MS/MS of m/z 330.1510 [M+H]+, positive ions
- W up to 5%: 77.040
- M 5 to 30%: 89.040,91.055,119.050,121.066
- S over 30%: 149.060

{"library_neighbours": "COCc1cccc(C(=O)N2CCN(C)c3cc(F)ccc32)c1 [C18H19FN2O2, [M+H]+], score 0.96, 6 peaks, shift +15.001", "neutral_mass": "329.1427", "formula": "C19H20FNO3", "smiles": "COCc1cccc(C(=O)N2CC(O)CC2c2ccc(F)cc2)c1", "name": "5-(4-fluorophenyl)-1-[3-(methoxymethyl)benzoyl]pyrrolidin-3-ol", "instrument": "Bruker timsTOF Pro 2", "collision_energy": "40 eV", "ccs": "179.6"}
